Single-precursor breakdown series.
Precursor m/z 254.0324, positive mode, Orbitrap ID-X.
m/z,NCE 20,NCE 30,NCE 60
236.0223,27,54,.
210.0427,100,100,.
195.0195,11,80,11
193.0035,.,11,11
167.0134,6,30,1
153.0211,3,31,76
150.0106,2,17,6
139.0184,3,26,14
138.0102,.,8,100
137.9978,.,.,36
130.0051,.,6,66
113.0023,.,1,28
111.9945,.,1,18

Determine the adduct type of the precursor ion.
[M+H]+
MS2 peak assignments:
236.0223 C10H7ClN3O2+, 210.0427 C9H9ClN3O+, 193.0035 C8H4ClN3O+, 111.9945 C5H3ClN+
Which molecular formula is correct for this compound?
C10H8ClN3O3
Putative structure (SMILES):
COc1cc(C(=O)O)n(-c2ncccc2Cl)n1
So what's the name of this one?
1-(3-chloropyridin-2-yl)-3-methoxy-1H-pyrazole-5-carboxylic acid
